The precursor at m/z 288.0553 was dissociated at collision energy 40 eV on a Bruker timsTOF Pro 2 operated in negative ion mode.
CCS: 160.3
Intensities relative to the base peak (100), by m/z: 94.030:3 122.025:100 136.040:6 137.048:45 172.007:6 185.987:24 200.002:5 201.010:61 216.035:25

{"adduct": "[M-H]-", "neutral_mass": "289.0620", "precursor_ion": "C11H14NO6S-", "formula": "C11H15NO6S", "groups": "carboxylic acid, methoxy, sulfonamide, benzene ring", "name": "3-(3,4-dimethoxybenzenesulfonamido)propanoic acid", "smiles": "COc1ccc(S(=O)(=O)NCCC(=O)O)cc1OC"}
